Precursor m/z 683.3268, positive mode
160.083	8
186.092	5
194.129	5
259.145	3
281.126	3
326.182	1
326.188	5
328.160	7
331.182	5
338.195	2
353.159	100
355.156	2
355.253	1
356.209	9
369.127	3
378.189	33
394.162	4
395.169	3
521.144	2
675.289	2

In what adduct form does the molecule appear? [2M+Na]+. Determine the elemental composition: C17H22N4O3. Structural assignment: CN1C(=O)CCC(CNC(=O)Cc2ccco2)C1c1nccn1C. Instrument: Bruker timsTOF Pro 2. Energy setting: 20/40/60 eV combined. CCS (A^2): 254.2.
